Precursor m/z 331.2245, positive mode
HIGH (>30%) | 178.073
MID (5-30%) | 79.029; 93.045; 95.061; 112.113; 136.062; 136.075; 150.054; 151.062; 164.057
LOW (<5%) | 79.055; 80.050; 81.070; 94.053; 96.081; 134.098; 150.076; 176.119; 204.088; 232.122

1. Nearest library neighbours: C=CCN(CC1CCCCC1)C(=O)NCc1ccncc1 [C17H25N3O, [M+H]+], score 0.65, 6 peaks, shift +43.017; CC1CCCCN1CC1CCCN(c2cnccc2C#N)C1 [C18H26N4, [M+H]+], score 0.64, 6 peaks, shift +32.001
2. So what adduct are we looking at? [M+H]+
3. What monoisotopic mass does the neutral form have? 330.2168
4. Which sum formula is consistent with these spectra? C17H26N6O
5. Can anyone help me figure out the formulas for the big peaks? 178.073 C7H8N5O+; 164.057 C6H6N5O+; 150.076 C6H8N5+; 136.062 C5H6N5+; 112.113 C7H14N+; 79.055 C6H7+
6. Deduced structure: O=c1[nH]nc2ccc(N3CCCC(CN4CCCCCC4)C3)nn12
7. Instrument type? Bruker timsTOF Pro 2
8. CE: 60 eV
9. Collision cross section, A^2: 174.3
